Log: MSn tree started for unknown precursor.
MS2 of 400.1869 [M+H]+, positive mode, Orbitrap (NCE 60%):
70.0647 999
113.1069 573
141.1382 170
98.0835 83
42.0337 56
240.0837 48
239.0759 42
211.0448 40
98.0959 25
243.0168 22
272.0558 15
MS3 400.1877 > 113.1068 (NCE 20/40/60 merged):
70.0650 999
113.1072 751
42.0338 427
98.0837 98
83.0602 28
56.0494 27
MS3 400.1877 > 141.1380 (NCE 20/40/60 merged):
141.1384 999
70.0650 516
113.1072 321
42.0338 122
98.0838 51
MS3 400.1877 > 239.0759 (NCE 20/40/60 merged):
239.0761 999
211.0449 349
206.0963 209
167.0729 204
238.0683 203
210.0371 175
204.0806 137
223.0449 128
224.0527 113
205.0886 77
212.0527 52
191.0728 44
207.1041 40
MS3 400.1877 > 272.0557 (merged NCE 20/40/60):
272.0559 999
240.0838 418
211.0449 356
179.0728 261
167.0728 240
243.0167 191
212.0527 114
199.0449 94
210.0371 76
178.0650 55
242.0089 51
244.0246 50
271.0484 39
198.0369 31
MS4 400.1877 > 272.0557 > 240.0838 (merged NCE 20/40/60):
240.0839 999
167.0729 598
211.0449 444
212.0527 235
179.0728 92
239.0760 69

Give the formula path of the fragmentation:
C22H30N3S2+ -(C16H17NS2)-> C6H13N2+
C22H30N3S2+ -(C14H13NS2)-> C8H17N2+
C22H30N3S2+ -(C7H17N2S)-> C15H13NS+
C22H30N3S2+ -(C7H16N2)-> C15H14NS2+ -(S)-> C15H14NS+
Elemental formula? C22H29N3S2
Suggested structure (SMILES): CCSc1ccc2c(c1)N(CCCN1CCN(C)CC1)c1ccccc1S2
Which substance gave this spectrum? thiethylperazine
